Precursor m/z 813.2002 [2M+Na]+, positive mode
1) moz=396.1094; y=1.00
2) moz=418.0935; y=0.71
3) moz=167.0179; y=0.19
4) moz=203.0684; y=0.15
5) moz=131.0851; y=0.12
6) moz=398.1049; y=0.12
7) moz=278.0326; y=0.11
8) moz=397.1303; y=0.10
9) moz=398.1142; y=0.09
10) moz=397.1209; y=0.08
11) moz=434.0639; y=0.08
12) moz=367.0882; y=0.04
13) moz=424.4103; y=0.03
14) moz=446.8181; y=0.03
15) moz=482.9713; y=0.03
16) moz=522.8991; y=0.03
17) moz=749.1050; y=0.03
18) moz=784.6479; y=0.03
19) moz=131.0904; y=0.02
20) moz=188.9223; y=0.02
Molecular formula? C19H17N5O3S. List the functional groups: amide; sulfonamide; benzene ring; pyrrolidine. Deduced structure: O=C(c1nc2n(n1)-c1ccccc1S(=O)(=O)N2)N1CCCC1c1ccccc1. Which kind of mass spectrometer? Bruker timsTOF Pro 2. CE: 60 eV. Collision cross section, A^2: 288.3.
